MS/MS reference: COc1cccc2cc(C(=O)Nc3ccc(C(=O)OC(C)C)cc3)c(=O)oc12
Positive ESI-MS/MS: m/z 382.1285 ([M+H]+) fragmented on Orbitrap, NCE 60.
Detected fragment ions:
107.049 100 C7H7O+
116.050 13 C8H6N+
134.061 17 C8H8NO+
135.044 3 C8H7O2+
135.081 23 C9H11O+
144.045 29 C9H6NO+
149.024 7 C8H5O3+
162.056 6 C9H8NO2+
174.056 17 C10H8NO2+
220.062 4 C11H10NO4+
